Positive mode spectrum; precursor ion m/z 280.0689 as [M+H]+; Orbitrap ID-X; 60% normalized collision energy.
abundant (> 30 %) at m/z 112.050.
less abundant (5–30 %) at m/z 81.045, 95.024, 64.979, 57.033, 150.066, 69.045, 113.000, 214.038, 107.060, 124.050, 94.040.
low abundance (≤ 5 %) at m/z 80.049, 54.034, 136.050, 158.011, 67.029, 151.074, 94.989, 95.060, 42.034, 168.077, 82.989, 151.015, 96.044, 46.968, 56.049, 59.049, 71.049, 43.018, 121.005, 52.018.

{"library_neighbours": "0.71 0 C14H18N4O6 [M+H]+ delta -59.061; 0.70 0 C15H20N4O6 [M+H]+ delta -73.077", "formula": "C8H14N3O6P", "fragments": "150.066 C7H8N3O+, 113.000 CH6O4P+, 112.050 C4H6N3O+, 95.024 C4H3N2O+, 81.045 C4H5N2+, 69.045 C3H5N2+, 64.979 H2O2P+, 57.033 C3H5O+", "class": "Pyrimidines and pyrimidine derivatives", "smiles": "c1(=O)nc(N)ccn1CC(CO)OCP(=O)(O)O", "name": "Cidofovir"}
